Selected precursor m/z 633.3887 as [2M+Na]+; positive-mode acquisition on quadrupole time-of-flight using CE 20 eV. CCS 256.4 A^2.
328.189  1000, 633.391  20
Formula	C18H27NO3
Fragments	328.189 C18H27NNaO3+
